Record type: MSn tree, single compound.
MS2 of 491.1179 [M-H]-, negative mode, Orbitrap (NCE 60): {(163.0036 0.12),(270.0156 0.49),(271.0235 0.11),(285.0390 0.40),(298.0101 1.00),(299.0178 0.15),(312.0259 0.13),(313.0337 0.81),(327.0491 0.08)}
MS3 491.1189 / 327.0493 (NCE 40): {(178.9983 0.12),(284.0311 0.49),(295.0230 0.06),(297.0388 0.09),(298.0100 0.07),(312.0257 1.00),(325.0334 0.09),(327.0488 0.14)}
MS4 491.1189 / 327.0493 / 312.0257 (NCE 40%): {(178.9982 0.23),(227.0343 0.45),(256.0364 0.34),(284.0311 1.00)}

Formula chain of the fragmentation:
C23H23O12-, minus C6H12O5 gives C17H11O7-, minus CH3 gives C16H8O7-
Give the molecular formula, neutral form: C23H24O12
Likely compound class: Flavonoids / Flavonoid glycosides
What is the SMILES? COc1cc(-c2cc(=O)c3c(O)c(OC)c(OC4OC(CO)C(O)C(O)C4O)cc3o2)ccc1O
Compound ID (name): jaceoside
Exam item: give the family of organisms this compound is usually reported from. Asteraceae
